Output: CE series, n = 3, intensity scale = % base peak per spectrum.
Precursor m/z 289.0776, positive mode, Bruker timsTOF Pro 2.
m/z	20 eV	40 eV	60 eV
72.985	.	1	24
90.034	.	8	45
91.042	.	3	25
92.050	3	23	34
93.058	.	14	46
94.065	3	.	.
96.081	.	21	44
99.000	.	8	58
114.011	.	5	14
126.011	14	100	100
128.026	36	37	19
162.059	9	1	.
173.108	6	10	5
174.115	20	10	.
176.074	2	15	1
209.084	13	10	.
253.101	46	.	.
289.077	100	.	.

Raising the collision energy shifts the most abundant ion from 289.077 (C12H18ClN2O2S+) to 126.011 (C6H5ClN+).
What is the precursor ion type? [M+H]+. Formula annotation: C12H17ClN2O2S. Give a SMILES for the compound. C1CCC(S(C)(=O)=O)CN1Cc1cnccc1Cl.
